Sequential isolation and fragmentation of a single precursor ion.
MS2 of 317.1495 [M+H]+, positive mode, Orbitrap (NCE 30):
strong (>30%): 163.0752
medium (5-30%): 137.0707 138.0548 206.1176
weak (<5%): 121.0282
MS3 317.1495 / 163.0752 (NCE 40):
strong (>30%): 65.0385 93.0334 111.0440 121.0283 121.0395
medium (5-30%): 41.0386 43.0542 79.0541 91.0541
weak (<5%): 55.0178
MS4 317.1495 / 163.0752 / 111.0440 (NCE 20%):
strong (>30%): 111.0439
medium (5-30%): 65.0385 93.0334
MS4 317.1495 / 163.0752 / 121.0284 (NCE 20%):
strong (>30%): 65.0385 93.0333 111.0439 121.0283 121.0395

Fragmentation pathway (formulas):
C17H21N2O4+, minus C7H10N2O2 gives C10H11O2+, minus C4H4 gives C6H7O2+
C17H21N2O4+, minus C7H10N2O2 gives C10H11O2+, minus C3H6 gives C7H5O2+
Question: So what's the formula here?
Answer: C17H20N2O4
Question: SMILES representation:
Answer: c1coc(C(=O)NCCNC(=O)c2cccc(OCCC)c2)c1
Question: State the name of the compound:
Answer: N-{2-[(3-propoxybenzoyl)amino]ethyl}-2-furamide
